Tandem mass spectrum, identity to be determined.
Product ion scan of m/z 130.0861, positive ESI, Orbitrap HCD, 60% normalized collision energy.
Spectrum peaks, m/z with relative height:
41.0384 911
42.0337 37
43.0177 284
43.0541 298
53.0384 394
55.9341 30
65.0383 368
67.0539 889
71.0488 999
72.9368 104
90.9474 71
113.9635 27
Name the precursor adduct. [M+H]+. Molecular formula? C6H11NO2. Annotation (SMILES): C=CC(N)CCC(=O)O. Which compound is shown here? vigabatrin.
